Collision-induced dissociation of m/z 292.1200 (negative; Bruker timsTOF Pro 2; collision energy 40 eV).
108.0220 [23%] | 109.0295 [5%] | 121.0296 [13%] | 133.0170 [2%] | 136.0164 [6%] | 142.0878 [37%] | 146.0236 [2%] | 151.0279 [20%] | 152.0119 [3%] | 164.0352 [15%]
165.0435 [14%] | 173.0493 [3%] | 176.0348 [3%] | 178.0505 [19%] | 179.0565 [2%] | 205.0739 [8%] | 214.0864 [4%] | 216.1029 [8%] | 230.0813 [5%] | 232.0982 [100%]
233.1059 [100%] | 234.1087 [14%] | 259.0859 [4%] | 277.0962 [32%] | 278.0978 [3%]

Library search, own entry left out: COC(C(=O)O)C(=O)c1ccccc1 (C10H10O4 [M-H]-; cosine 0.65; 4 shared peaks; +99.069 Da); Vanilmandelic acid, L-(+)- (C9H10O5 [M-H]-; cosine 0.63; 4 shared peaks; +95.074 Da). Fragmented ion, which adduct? [M-H]-. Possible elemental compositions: C8H16F5N5O (-0.8 ppm), C15H19NO5 (+3.3 ppm), C13H21F2NO2S (+4.0 ppm), C8H19F4N5S (-8.4 ppm); 23 CHNOPSFCl formulas within 10 ppm. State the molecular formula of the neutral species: C15H19NO5. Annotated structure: COc1ccc(O)c(C(=O)N2CCC(CC(=O)O)CC2)c1.
